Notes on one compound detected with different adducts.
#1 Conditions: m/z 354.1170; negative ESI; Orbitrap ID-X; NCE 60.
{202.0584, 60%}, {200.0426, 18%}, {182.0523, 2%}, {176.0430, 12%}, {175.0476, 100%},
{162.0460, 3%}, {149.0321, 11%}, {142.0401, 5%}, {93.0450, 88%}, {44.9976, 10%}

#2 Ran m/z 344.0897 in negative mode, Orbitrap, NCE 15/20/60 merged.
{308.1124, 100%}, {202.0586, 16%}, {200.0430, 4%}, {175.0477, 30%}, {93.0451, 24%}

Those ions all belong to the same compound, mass 309.1188 from 354.1170 as [M+HCOO]-; 309.1203 from 344.0897 as [M+Cl]-.
1. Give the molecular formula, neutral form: C14H14F3N5
2. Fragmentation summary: from the [M+Cl]- precursor, 308.1124 C14H13F3N5-
3. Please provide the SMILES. Cc1nc(NC2CN(c3ccccn3)C2)cc(C(F)(F)F)n1
